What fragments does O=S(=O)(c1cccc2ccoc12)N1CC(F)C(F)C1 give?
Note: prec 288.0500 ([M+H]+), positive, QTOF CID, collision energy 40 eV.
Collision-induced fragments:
> 30 %:
89.039 117.034
5–30 %:
106.046
≤ 5 %:
145.042 180.996
